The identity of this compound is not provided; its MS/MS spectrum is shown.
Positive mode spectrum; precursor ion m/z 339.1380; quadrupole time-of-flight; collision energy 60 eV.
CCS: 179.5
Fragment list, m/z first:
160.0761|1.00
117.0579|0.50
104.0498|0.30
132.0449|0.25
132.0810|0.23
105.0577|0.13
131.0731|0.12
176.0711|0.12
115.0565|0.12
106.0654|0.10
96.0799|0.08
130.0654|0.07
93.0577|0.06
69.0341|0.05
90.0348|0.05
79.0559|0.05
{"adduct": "[M+H]+", "neutral_mass": "338.1300", "precursor_ion": "C16H23N2O4S+", "fragments": "160.0761 C10H10NO+; 117.0579 C8H7N+; 104.0498 C7H6N+", "formula": "C16H22N2O4S", "rdbe": "7", "groups": "lactam, alcohol, sulfonamide, benzene ring, pyrrolidine", "smiles": "CC1CN(S(=O)(=O)c2ccc(N3CCCC3=O)cc2)CC1CO", "name": "1-(4-{[(3S,4S)-3-(hydroxymethyl)-4-methylpyrrolidin-1-yl]sulfonyl}phenyl)pyrrolidin-2-one"}
